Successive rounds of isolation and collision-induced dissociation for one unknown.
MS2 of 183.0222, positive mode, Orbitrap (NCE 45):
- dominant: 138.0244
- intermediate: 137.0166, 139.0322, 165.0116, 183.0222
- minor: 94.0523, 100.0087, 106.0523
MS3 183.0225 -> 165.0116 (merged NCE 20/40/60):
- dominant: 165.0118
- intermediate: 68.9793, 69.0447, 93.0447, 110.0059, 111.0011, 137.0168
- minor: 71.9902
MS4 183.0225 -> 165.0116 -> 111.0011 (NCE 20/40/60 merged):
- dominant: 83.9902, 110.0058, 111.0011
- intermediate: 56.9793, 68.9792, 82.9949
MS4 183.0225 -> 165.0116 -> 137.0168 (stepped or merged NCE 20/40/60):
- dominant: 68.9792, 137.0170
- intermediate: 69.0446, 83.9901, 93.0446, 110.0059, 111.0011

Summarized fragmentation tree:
C7H7N2O2S+ -(H2O)-> C7H5N2OS+ -(C3H2O)-> C4H3N2S+
C7H7N2O2S+ -(H2O)-> C7H5N2OS+ -(CO)-> C6H5N2S+
Which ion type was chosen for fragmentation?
[M+H]+
Which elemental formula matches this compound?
C7H6N2O2S
Candidate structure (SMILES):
O=C(O)Cc1csc2nccn12
Identity:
2-{imidazo[2,1-b][1,3]thiazol-3-yl}acetic acid
